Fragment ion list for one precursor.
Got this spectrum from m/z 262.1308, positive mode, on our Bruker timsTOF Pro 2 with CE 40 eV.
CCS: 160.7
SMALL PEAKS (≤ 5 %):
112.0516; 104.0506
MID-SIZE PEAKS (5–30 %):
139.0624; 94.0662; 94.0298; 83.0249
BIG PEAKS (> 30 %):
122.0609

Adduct [M+H]+ -> M = 262.1308 - 1.0073 = 261.1235 Da
12 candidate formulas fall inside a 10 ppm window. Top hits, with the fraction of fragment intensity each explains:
C9H16FN5O3 -0.7 ppm, 100%
C10H20N3O3P -2.7 ppm, 98%
C12H15N5O2 +3.6 ppm, 100%
C6H17F2N5O4 -5.1 ppm, 98%
C9H19N5O2S -9.3 ppm, 98%
Fragment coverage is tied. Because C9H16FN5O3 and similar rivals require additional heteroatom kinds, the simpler C12H15N5O2 is chosen (+3.6 ppm; RDBE 8).
Assign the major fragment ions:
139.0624 C5H7N4O+, loss of C7H9NO
122.0609 C7H8NO+, loss of C5H8N4O
94.0662 C6H8N+, loss of C6H8N4O2
94.0298 C5H4NO+, loss of C7H12N4O
83.0249 C3H3N2O+, loss of C9H13N3O
In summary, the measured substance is c1ccc(C(=O)N2CCn3c(n[nH]c3=O)C2)n1CC, of composition C12H15N5O2.
